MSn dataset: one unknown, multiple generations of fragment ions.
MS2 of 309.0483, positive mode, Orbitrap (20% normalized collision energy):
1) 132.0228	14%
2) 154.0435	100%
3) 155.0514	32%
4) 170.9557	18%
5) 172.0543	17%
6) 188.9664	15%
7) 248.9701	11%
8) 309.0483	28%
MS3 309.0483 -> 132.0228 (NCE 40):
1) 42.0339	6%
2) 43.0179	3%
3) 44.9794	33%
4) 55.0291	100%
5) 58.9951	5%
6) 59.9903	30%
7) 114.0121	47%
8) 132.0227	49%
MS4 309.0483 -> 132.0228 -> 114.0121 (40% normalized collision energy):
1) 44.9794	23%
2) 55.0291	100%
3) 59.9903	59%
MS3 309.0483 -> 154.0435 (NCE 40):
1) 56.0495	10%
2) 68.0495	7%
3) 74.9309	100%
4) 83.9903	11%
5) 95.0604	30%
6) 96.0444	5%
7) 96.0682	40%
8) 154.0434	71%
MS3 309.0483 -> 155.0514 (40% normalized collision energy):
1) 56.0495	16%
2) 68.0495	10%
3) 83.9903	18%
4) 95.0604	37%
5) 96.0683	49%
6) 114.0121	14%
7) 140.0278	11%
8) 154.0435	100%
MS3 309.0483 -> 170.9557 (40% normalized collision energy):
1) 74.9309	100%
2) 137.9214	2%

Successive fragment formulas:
C12H13N4O2S2+ -(C6H5NO2S)-> C6H8N3S+
C12H13N4O2S2+ -(C6H4NO2S)-> C6H9N3S+
Which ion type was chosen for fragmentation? [M+H]+
What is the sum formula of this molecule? C12H12N4O2S2
Structure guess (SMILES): C=CCn1c(CSc2ccccc2[N+](=O)[O-])n[nH]c1=S
